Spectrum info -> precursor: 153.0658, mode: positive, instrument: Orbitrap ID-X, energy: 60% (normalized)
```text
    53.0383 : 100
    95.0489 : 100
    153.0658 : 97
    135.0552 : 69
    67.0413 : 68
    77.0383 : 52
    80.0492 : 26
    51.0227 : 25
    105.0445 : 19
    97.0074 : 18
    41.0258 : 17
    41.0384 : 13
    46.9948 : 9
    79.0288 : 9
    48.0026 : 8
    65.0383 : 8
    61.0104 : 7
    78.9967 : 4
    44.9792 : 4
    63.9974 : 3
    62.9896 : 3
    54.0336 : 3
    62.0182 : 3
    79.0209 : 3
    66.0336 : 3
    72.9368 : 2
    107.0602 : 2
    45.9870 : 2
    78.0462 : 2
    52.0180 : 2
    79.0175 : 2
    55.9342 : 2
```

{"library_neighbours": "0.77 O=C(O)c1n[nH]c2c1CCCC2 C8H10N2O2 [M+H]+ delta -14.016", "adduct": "[M+H]+", "candidate_formulas": "C7H8N2O2 (-0.4 ppm)", "formula": "C7H8N2O2", "fragments": "135.0552 C7H7N2O+, 105.0445 C6H5N2+, 79.0288 C4H3N2+, 41.0384 C3H5+", "neutral_losses": "H2O (water) to 135.0552", "groups": "carboxylic acid, pyrazole", "smiles": "O=C(O)c1n[nH]c2c1CCC2"}
